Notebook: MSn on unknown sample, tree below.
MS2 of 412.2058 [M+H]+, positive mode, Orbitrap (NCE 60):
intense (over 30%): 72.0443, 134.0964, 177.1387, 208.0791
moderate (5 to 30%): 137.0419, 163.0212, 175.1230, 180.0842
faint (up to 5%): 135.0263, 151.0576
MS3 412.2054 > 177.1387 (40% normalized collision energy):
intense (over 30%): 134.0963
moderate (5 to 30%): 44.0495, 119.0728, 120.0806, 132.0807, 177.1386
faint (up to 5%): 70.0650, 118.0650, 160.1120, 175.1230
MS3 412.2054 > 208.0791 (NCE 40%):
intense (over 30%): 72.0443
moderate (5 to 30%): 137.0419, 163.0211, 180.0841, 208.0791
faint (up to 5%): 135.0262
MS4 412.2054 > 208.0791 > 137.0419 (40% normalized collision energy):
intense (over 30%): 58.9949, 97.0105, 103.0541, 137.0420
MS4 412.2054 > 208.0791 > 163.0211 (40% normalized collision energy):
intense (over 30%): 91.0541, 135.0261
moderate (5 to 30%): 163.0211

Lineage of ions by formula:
C23H30N3O2S+ -(C12H13NO2S)-> C11H17N2+
C23H30N3O2S+ -(C12H16N2O)-> C11H14NOS+ -(C3H5NO)-> C8H9S+
C23H30N3O2S+ -(C12H16N2O)-> C11H14NOS+ -(C2H7N)-> C9H7OS+
Question: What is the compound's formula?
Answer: C23H29N3O2S
Question: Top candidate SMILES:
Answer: Cc1cccc(N2CCN(C(=O)C3CCc4sc(C(=O)N(C)C)cc4C3)CC2)c1
Question: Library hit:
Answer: N,N-DIMETHYL-5-[4-(3-METHYLPHENYL)PIPERAZINE-1-CARBONYL]-4,5,6,7-TETRAHYDRO-1-BENZOTHIOPHENE-2-CARBOXAMIDE
